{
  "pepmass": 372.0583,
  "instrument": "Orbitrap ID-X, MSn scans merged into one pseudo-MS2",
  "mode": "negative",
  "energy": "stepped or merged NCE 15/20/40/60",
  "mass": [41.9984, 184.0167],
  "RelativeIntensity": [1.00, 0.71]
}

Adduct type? [M-H]-. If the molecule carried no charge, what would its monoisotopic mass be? 373.0652. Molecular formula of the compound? C18H16ClN3O2S. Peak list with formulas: 184.0167 C8H7ClNO2-, 41.9984 CNO-. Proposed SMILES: COc1cc(Cl)cc(C(=O)NCCc2nc(-c3ccccn3)cs2)c1.
